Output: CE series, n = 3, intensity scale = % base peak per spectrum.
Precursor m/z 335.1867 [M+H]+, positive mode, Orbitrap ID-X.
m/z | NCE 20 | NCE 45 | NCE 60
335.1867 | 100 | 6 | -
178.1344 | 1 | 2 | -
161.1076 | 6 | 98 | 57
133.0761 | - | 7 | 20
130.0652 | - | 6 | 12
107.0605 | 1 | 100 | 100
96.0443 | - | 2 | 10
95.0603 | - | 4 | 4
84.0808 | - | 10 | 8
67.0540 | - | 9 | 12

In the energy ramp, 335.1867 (C20H23N4O+) starts as the base peak and 107.0605 (C6H7N2+) ends as it.
FRAGMENTS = 161.1076 C10H13N2+, 133.0761 C8H9N2+, 130.0652 C9H8N+, 107.0605 C6H7N2+, 67.0540 C5H7+
FORMULA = C20H22N4O
SMILES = N#Cc1ccc(CCC(=O)NCC2CCCN2c2ccccn2)cc1
NAME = 3-(4-cyanophenyl)-N-((1-(pyridin-2-yl)pyrrolidin-2-yl)methyl)propanamide
